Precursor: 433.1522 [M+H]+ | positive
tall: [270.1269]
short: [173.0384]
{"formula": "C18H23F3N4O3S", "precursor_ion": "C18H24F3N4O3S+", "fragments": "270.1269 C12H20N3O2S+", "groups": "sulfonamide, pyridine, piperidine, pyrazole, trifluoromethyl", "smiles": "Cc1nn(C)c(C)c1S(=O)(=O)N1CCC(COc2cccc(C(F)(F)F)n2)CC1", "instrument": "Orbitrap ID-X", "collision_energy": "NCE 15"}
